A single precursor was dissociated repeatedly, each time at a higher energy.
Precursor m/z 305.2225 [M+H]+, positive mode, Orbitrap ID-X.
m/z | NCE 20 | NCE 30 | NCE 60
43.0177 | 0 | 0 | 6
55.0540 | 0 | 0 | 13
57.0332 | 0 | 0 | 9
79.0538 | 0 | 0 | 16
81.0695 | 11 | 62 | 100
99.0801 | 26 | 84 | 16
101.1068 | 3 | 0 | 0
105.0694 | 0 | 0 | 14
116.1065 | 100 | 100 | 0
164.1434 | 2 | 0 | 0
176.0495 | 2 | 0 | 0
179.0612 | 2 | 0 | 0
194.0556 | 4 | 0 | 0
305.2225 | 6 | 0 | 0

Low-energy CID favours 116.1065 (C6H14NO+), whereas high-energy CID favours 81.0695 (C6H9+).
What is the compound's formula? C18H28N2O2. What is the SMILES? Cc1ccccc1C(C)(C)CNC(=O)NC1CCCOCC1. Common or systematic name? 3-[2-methyl-2-(2-methylphenyl)propyl]-1-(oxepan-4-yl)urea.
